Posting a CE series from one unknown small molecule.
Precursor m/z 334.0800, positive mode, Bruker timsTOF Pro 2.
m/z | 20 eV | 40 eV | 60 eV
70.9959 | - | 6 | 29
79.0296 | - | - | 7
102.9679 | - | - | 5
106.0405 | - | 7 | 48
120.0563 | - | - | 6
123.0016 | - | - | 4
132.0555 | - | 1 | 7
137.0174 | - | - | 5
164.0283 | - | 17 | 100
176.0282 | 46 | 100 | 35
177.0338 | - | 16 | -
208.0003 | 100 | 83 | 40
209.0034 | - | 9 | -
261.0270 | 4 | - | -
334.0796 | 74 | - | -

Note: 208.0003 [C8H6N3S2+] is the top peak at low CE, replaced by 164.0283 [C7H6N3S+] once the energy is high.
{"adduct": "[M+H]+", "fragments": "208.0003 C8H6N3S2+; 176.0282 C8H6N3S+; 164.0283 C7H6N3S+; 70.9959 C3H3S+", "formula": "C14H15N5OS2", "smiles": "c1(CC)nnc(C(C)SCc2csc(-c3ncccn3)n2)o1", "name": "2-[4-({[1-(5-ethyl-1,3,4-oxadiazol-2-yl)ethyl]sulfanyl}methyl)-1,3-thiazol-2-yl]pyrimidine"}
